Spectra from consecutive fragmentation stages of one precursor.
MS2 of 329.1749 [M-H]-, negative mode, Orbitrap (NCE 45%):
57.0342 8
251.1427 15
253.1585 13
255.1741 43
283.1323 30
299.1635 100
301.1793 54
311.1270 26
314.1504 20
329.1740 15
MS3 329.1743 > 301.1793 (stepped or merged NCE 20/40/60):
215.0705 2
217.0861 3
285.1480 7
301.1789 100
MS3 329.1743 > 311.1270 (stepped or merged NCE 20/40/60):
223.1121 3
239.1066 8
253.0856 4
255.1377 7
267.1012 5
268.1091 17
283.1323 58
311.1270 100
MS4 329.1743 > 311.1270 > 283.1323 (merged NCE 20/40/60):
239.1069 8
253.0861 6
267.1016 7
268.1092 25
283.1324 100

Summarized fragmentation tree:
C20H25O4- -(CO)-> C19H25O3-
C20H25O4- -(CH6)-> C19H19O4- -(CO)-> C18H19O3-
Based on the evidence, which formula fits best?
C20H26O4
Structure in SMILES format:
CC1CCC23COC(=O)C2=CC(O)CC3C1(C)CCc1ccoc1
